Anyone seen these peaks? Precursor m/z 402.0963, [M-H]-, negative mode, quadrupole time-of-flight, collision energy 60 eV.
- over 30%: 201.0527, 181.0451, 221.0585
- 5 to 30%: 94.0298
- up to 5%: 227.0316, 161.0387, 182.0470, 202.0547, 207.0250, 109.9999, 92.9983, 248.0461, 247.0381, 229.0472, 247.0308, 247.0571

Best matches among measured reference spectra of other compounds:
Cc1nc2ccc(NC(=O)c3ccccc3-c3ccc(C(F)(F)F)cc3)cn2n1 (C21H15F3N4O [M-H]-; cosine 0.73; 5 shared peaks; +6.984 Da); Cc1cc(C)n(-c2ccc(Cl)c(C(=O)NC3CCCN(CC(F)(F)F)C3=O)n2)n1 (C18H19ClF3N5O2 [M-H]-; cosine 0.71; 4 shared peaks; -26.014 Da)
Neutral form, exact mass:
403.1031
Neutral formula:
C21H16F3NO4
Give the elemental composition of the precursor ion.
C21H15F3NO4-
Write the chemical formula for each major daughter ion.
221.0585 C13H8F3-, 201.0527 C13H7F2-, 181.0451 C13H6F-
What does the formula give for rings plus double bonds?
13
In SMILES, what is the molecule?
COC(=O)c1ccc(CNC(=O)c2ccccc2-c2ccc(C(F)(F)F)cc2)o1
What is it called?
methyl 5-({[4'-(trifluoromethyl)-[1,1'-biphenyl]-2-yl]formamido}methyl)furan-2-carboxylate
